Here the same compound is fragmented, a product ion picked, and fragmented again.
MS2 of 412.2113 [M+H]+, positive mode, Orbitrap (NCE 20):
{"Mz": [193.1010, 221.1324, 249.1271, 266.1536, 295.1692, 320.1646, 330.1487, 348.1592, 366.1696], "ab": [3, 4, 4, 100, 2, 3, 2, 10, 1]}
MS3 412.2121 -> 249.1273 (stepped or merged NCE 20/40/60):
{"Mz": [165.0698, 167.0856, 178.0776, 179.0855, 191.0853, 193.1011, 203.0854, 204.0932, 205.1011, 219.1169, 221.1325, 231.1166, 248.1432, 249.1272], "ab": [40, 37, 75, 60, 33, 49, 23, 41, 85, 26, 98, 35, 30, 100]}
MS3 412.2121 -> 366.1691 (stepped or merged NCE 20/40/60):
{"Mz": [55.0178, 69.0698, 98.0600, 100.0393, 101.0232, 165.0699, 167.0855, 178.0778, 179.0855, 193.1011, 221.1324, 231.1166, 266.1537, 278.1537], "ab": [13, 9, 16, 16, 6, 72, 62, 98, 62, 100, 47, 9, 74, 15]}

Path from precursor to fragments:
C24H30NO5+ -(C6H13NO4)-> C18H17O+
C24H30NO5+ -(C2H6O)-> C22H24NO4+
1. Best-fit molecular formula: C24H29NO5
2. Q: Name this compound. Sacubitril
3. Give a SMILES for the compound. CCOC(=O)C(C)CC(Cc1ccc(-c2ccccc2)cc1)NC(=O)CCC(=O)O
